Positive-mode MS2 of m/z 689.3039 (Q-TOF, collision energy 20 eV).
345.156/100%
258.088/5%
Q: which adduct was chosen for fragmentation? [2M+H]+. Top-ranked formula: C17H20N4O4. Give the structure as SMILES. Cc1ccc(NC(=O)c2c[nH]c(=O)n2C)cc1C(=O)N1CCOCC1.
